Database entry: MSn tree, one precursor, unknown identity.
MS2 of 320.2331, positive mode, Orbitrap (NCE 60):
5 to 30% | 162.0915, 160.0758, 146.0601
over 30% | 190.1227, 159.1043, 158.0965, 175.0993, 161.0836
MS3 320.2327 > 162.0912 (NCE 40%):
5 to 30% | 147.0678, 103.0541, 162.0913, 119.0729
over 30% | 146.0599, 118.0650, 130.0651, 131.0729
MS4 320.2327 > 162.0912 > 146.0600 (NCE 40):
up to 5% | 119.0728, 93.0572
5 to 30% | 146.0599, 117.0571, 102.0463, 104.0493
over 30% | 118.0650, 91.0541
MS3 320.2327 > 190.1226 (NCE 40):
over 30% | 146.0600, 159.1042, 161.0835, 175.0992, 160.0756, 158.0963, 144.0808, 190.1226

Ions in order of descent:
C18H30N3O2+ -(C8H18N2O)-> C10H12NO+ -(CH4)-> C9H8NO+
C18H30N3O2+ -(C6H14N2O)-> C12H16NO+
1. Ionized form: [M+H]+
2. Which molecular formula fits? C18H29N3O2
3. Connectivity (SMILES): COc1c(N)ccc2c1CCCC(N1CCN(CCO)CC1)C2
